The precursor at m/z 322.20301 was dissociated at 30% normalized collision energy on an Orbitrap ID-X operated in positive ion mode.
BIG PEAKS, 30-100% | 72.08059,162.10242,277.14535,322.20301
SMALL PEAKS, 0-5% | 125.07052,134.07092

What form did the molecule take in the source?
[M+H]+
Assign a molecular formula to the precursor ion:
C19H24N5+
Note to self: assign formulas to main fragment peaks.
277.14535 C17H17N4+, 72.08059 C4H10N+
Fragment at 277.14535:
C17H17N4+
Based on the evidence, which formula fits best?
C19H23N5
Double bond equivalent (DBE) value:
11
Can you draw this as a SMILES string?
CC(C)c1cc(NCCN(C)C)n2c(nc3ccccc32)c1C#N
